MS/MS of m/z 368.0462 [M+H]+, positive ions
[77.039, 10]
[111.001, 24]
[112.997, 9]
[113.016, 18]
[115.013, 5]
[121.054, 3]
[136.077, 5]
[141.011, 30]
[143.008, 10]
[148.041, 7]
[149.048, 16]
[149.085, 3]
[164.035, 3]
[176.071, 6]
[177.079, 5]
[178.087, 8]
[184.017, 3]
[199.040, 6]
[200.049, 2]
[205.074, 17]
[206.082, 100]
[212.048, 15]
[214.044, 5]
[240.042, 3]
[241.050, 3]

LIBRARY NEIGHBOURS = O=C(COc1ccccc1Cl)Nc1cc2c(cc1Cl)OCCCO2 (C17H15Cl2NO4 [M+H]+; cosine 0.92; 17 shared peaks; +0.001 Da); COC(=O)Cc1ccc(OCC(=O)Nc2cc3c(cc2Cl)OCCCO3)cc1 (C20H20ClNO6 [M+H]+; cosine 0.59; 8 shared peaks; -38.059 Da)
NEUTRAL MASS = 367.0378
FORMULA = C17H15Cl2NO4
FRAGMENTS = 206.082 C11H12NO3+, 205.074 C11H11NO3+, 141.011 C7H6ClO+, 113.016 C6H6Cl+, 111.001 C6H4Cl+
SMILES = O=C(COc1ccc(Cl)cc1)Nc1cc2c(cc1Cl)OCCCO2
INSTRUMENT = Bruker timsTOF Pro 2
COLLISION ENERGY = 40 eV
CCS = 188.2
